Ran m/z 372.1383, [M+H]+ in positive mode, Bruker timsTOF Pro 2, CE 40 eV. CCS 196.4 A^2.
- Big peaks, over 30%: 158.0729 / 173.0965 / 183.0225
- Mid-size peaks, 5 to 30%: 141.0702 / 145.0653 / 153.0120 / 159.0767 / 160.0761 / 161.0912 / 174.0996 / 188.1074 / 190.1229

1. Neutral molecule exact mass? 371.1304
2. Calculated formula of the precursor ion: C19H22N3O3S+
3. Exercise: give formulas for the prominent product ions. 190.1229 C12H16NO+; 188.1074 C12H14NO+; 183.0225 C7H7N2O2S+; 173.0965 C12H13O+; 160.0761 C10H10NO+; 153.0120 C6H5N2OS+; 145.0653 C10H9O+; 141.0702 C11H9+
4. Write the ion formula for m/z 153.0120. C6H5N2OS+
5. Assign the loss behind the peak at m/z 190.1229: C7H6N2O2S
6. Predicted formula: C19H21N3O3S
7. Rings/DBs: 11
8. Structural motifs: methoxy; urea; benzene ring; thiazole
9. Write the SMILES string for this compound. COc1ccc2c(c1)C1(CC1)CN(C(=O)Nc1nc3c(s1)COCC3)C2
